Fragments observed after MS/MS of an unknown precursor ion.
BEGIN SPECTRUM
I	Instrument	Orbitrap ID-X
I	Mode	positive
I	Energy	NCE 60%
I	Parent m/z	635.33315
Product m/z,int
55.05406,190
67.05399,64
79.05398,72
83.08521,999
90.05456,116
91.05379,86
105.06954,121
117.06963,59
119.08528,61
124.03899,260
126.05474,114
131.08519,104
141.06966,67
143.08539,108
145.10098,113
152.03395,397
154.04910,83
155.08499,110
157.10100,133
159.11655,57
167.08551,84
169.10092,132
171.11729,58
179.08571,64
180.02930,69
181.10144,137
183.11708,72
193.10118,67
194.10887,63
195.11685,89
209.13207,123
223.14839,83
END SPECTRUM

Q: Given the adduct [M+H-H2O]+, what is the neutral mass? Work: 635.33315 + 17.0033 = 652.3364 Da.
Candidate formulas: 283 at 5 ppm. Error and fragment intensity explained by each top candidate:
C29H48N8O7S -0.4 ppm, 100%
C27H50FN6O9P +0.5 ppm, 100%
C36H48N2O9 +0.7 ppm, 100%
Tie-break: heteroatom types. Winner C36H48N2O9 (+0.7 ppm, RDBE 14); runner-up C29H48N8O7S needs more element kinds.
How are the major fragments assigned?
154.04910 C7H8NO3+, loss of C29H39NO5
126.05474 C6H8NO2+, loss of C30H39NO6
124.03899 C6H6NO2+, loss of C30H41NO6
91.05379 C7H7+, loss of C29H40N2O8
90.05456 C3H8NO2+, loss of C33H39NO6
83.08521 C6H11+, loss of C30H36N2O8
79.05398 C6H7+, loss of C30H40N2O8
67.05399 C5H7+, loss of C31H40N2O8
55.05406 C4H7+, loss of C32H40N2O8
Class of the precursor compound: Organic acids and derivatives / Carboxylic acids and derivatives
Everything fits Hydroxymycotrienin A, C36H48N2O9, SMILES COC1C=CC=CC=CCC(OC(=O)C(C)NC(=O)C2CCCCC2)C(C)C(O)C(C)=CCCC2=C(O)C(=O)C=C(NC(=O)C1)C2=O.
